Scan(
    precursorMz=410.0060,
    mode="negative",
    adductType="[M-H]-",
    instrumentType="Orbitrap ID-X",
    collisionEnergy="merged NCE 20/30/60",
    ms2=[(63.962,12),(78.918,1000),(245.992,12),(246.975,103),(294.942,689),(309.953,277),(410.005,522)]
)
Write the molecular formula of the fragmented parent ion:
C17H17BrNO4S-
What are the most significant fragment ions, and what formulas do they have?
309.953 C12H9BrNO2S-, 294.942 C12H8BrO2S-, 78.918 Br-
m/z 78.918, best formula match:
Br-
State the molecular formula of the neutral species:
C17H18BrNO4S
Calculate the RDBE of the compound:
9
Give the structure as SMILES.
CC(C)C(NS(=O)(=O)c1ccc(-c2ccc(Br)cc2)cc1)C(=O)O
